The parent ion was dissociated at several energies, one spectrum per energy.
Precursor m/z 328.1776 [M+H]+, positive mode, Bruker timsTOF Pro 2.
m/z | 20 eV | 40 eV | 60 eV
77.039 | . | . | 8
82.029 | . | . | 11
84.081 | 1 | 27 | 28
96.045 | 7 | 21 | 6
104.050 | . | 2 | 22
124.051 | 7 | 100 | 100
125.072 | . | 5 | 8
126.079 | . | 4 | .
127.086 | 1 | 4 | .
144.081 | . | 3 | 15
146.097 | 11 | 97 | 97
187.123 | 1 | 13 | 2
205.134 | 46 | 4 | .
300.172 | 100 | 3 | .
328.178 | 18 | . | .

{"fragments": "205.134 C12H17N2O+, 187.123 C12H15N2+, 146.097 C10H12N+, 144.081 C10H10N+, 124.051 C5H6N3O+, 104.050 C7H6N+, 96.045 C5H6NO+, 84.081 C5H10N+", "formula": "C17H21N5O2", "smiles": "CN(C(=O)Cc1cnnn1C)C1CCCN(c2ccccc2)C1=O"}
